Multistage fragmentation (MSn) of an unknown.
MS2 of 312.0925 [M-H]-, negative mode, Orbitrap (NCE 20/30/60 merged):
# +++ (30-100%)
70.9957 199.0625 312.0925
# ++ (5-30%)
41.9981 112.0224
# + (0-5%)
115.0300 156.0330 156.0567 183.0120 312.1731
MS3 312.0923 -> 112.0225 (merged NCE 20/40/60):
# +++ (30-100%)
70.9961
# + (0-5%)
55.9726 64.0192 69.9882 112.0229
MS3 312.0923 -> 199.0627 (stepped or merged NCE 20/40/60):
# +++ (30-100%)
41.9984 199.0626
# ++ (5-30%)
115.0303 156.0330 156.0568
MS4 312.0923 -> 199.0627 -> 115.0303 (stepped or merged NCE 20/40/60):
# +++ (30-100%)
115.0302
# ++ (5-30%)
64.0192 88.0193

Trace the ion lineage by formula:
C15H14N5OS- -(C10H8N4O)-> C5H6NS-
C15H14N5OS- -(C5H7NS)-> C10H7N4O-
Formula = C15H15N5OS
Smiles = c1ccc(NC(=O)c2sc(C)nc2C)cc1-c1n[nH]c(C)n1
